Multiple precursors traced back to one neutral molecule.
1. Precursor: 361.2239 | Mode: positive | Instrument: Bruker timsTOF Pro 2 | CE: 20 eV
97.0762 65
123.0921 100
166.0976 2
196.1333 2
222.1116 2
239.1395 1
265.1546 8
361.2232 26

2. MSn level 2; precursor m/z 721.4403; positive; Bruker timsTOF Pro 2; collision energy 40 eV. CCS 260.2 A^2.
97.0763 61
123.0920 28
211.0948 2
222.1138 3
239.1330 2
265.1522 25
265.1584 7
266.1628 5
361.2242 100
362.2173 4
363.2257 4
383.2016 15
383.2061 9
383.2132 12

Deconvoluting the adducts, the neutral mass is 360.2166 from 361.2239 as [M+H]+, 360.2165 from 721.4403 as [2M+H]+.
Q: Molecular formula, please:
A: C19H28N4O3
Q: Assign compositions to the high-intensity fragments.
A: from the [2M+H]+ precursor, 361.2242 C19H29N4O3+; 222.1138 C12H16NO3+; 123.0920 C7H11N2+; 97.0763 C5H9N2+
Q: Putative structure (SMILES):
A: C(CCc1ccc(OC)c(OC)c1)NC(=O)NC(C)c1cnn(C)c1C
Q: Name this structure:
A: 1-[3-(3,4-dimethoxyphenyl)propyl]-3-[1-(1,5-dimethyl-1H-pyrazol-4-yl)ethyl]urea
